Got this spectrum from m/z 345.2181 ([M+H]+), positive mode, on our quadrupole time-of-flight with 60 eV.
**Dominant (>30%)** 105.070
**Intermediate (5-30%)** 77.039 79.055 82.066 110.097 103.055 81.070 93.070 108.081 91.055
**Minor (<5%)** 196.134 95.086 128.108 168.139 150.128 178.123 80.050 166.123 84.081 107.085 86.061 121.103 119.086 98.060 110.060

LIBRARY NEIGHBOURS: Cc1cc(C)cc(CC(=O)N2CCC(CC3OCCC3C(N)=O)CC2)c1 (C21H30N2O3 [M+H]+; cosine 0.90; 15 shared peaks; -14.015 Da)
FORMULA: C20H28N2O3
DIAGNOSTIC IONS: 91.055 = benzyl/tropylium, 77.039 = phenyl
GROUPS: amide, benzene ring, piperidine
SMILES: Cc1cccc(CC(=O)N2CCC(CC3OCCC3C(N)=O)CC2)c1
